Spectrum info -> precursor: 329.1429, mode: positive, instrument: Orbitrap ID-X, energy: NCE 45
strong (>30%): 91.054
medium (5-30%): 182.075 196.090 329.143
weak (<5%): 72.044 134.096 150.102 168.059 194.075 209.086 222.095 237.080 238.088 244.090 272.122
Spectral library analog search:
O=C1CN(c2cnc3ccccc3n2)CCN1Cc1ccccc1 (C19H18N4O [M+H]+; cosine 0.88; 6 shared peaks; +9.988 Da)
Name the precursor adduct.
[M+H]+
Formula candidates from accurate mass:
C17H20N4OS (-0.5 ppm), C16H22ClFN2O2 (+0.7 ppm), C19H21ClN2O (+4.2 ppm), C14H27ClFO3P (-4.3 ppm); 24 CHNOPSFCl formulas within 5 ppm
Anyone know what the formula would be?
C17H20N4OS
Fingerprint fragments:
91.054 = benzyl/tropylium
What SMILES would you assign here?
CSc1nc(C)cc(N2CCN(Cc3ccccc3)C(=O)C2)n1
Proposed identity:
1-benzyl-4-[6-methyl-2-(methylsulfanyl)pyrimidin-4-yl]piperazin-2-one
